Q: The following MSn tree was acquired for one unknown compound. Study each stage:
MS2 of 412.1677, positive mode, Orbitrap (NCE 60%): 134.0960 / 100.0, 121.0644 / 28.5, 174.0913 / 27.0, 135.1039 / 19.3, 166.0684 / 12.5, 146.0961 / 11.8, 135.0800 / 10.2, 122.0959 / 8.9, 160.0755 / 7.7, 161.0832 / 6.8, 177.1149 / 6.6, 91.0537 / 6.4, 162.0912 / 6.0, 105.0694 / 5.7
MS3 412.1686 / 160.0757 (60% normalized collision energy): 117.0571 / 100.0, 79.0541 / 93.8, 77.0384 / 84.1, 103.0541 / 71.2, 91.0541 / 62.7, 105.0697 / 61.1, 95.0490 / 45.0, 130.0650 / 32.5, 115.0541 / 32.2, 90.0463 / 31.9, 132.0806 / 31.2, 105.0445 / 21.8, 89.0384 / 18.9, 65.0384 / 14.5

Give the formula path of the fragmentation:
C22H26N3O3S+, minus C12H16N2O2S gives C10H10NO+
Adduct: [M+H]+
Formula: C22H25N3O3S
Smiles: Cc1cc(C)c(NC(=O)CSc2nnc(COc3c(C)cccc3C)o2)c(C)c1
